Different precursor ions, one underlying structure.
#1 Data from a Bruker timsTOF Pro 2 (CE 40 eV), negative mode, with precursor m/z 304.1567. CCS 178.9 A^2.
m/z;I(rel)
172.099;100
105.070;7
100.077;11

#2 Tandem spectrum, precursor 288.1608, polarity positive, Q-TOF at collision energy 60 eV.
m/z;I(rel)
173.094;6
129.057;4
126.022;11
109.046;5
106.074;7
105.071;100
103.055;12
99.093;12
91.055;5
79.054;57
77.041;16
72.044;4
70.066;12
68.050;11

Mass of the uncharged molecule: 305.1640 from 304.1567 as [M-H]-; 305.1641 from 288.1608 as [M+H-H2O]+.
{"formula": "C17H23NO4", "fragments": "from the [M-H]- precursor, 172.099 C8H14NO3-; 105.070 C8H9-; 100.077 C5H10NO-", "smiles": "Cc1ccccc1CC(=O)N(CCC(=O)O)C1CCOCC1"}
